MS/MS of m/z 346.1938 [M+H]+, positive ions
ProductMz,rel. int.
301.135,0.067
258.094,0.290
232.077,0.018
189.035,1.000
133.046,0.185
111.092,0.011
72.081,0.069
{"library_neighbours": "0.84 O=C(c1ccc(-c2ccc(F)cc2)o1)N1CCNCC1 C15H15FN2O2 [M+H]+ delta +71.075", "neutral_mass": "345.1853", "candidate_formulas": "C20H28NO2P (+2.2 ppm), C19H24FN3O2 (+3.7 ppm), C10H28ClN7O4 (-7.6 ppm), C24H24FN (-8.0 ppm), C9H28FN9S2 (-8.1 ppm); 37 CHNOPSFCl formulas within 10 ppm", "formula": "C19H24FN3O2", "smiles": "CN(C)CCN1CCN(C(=O)c2ccc(-c3ccc(F)cc3)o2)CC1", "instrument": "Bruker timsTOF Pro 2", "collision_energy": "40 eV"}
